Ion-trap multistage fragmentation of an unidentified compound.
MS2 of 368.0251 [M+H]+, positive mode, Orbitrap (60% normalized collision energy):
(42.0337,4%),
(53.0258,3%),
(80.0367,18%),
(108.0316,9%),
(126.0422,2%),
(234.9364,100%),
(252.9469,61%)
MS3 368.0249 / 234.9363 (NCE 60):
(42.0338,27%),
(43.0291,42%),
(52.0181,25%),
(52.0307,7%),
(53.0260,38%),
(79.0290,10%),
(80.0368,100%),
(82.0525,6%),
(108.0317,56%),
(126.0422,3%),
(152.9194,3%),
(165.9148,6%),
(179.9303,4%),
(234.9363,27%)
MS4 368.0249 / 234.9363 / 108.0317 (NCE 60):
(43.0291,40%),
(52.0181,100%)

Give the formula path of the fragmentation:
C14H15IN3O+, minus C9H11N gives C5H4IN2O+, minus I gives C5H4N2O+
{"formula": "C14H14IN3O", "smiles": "CC1Cc2ccccc2N1C(=O)c1nn(C)cc1I"}
